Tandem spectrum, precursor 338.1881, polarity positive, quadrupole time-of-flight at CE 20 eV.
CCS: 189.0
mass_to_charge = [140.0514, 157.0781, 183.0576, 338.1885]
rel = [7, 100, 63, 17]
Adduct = [M+H]+
Formula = C17H24FN3O3
Precursor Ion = C17H25FN3O3+
Fragments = 183.0576 C8H8FN2O2+, 157.0781 C7H10FN2O+, 140.0514 C7H7FNO+
Groups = methoxy; urea; pyridine; aryl fluoride
Smiles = C1OC(C)(C)CC12CC(NC(=O)NCc1nccc(OC)c1F)C2
